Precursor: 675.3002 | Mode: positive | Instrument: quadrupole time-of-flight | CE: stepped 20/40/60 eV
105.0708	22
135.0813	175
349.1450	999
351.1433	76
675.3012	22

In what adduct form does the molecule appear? [2M+Na]+. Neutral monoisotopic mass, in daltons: 326.1552. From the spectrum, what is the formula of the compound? C17H26O4S. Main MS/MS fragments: 349.1450 C17H26NaO4S+, 135.0813 C9H11O+. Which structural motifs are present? sulfone, alcohol, methoxy, benzene ring. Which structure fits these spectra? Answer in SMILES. COc1ccc(C)cc1CS(=O)(=O)CC1(O)CCC(C)CC1. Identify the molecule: 1-{[(2-methoxy-5-methylphenyl)methanesulfonyl]methyl}-4-methylcyclohexan-1-ol.
